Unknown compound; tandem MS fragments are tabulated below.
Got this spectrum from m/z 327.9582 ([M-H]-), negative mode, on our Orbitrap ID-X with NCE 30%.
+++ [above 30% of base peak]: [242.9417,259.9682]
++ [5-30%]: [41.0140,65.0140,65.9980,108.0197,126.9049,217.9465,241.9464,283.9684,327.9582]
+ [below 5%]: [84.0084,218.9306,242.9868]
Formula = C10H8IN3O2
Name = 2-amino-6-(4-iodophenoxy)-4-pyrimidinol
Smiles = Nc1nc(Oc2ccc(I)cc2)cc(=O)[nH]1
